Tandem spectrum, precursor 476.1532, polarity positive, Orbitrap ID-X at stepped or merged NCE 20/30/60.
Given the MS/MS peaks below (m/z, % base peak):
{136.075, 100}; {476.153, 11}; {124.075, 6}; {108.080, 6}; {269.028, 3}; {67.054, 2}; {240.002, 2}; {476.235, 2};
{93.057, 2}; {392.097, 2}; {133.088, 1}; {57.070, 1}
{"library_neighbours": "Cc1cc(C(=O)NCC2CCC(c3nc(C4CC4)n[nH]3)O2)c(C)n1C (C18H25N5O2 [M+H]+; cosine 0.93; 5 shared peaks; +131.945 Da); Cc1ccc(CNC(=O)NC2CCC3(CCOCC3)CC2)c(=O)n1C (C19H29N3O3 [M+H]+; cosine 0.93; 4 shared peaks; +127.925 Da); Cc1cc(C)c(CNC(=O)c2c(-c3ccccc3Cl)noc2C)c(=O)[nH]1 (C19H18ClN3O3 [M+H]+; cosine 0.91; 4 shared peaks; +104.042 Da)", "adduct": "[M+H]+", "formula": "C23H30BrN3O3", "fragments": "269.028 C11H14BrN2O+; 136.075 C8H10NO+; 124.075 C7H10NO+; 108.080 C7H10N+", "smiles": "CCN(c1cc(Br)cc(C(=O)NCc2c(C)cc(C)[nH]c2=O)c1C)C1CCOCC1"}
